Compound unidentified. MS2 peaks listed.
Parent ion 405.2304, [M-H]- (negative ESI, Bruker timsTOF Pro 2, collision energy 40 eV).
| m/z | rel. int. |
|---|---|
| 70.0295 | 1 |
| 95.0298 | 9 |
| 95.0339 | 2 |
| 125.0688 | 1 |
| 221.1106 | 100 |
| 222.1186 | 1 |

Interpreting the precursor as [M-H]- gives M = 405.2304 + 1.0073, i.e. 406.2377 Da.
Formula: C21H31FN4O3, -0.8 ppm, RDBE 8 (one of 56 candidates at 10 ppm).
Main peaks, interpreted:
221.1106 C12H14FN2O-, loss of C9H16N2O2
95.0298 C6H4F-, loss of C15H26N4O3
Parts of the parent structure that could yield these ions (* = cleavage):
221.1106 *N1CCC(NC(=O)c2ccc(F)cc2)CC1
95.0298 *c1ccc(F)cc1
Assigned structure CC(C)(CNC(=O)N1CCC(NC(=O)c2ccc(F)cc2)CC1)N1CCOCC1; molecular formula C21H31FN4O3.
